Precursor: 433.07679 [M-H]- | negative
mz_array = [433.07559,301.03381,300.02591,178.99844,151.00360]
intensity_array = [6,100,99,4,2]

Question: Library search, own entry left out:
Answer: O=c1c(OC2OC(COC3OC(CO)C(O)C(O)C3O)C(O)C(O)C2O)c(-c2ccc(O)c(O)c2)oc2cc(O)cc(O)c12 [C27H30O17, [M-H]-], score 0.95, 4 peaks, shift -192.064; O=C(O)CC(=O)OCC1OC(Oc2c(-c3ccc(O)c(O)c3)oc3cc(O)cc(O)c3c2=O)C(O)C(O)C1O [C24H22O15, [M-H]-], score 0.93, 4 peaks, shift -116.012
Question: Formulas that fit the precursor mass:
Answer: C20H18O11 (-1.9 ppm), C22H21ClFO4P (-2.2 ppm), C13H14F3N8O4P (+3.0 ppm), C14H23ClO13 (+3.1 ppm); 162 CHNOPSFCl formulas within 5 ppm
Question: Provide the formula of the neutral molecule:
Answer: C20H18O11
Question: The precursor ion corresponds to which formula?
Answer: C20H17O11-
Question: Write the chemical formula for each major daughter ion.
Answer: 301.03381 C15H9O7-; 300.02591 C15H8O7-
Question: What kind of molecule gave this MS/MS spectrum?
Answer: Flavonoid glycosides
Question: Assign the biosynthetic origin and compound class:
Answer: Shikimates and Phenylpropanoids; Flavonoids; Flavonols
Question: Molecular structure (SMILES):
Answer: O=c1c(OC2OC(CO)C(O)C2O)c(-c2ccc(O)c(O)c2)oc2cc(O)cc(O)c12
Question: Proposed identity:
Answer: Avicularin
Question: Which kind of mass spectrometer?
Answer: Orbitrap ID-X
Question: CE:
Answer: NCE 30
